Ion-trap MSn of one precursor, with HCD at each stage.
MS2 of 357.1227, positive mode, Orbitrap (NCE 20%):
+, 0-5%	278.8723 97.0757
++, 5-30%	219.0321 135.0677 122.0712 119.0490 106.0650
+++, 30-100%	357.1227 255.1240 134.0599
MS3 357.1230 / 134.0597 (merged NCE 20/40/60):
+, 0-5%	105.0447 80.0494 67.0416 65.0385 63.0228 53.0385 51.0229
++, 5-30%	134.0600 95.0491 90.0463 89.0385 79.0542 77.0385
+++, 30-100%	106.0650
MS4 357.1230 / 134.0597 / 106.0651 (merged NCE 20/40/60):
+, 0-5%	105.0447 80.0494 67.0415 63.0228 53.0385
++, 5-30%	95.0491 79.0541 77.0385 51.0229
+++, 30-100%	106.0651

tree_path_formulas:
C17H18ClN6O+, minus C9H10ClN5 gives C8H8NO+, minus CO gives C7H8N+
adduct: [M+H]+
formula: C17H17ClN6O
smiles: O=C(NN=Cc1cn(C)nc1C)c1ccc(Cn2cc(Cl)cn2)cc1
